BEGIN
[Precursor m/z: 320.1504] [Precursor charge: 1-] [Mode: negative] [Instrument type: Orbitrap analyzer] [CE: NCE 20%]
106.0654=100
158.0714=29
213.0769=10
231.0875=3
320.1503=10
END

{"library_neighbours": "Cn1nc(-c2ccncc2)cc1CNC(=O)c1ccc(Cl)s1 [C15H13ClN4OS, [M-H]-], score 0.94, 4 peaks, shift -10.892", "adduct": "[M-H]-", "formula": "C18H19N5O", "smiles": "Cc1ccccc1NC(=O)NCc1cc(-c2ccncc2)nn1C"}
